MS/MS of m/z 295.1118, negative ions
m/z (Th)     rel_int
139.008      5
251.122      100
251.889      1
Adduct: [M-H]-
Formula: C14H20N2O3S
Smiles: CN(C)C1CC(NC(=O)c2ccc(C(=O)O)s2)C1(C)C
Instrument: Bruker timsTOF Pro 2
Collision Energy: stepped 20/40/60 eV
Ccs: 254.1
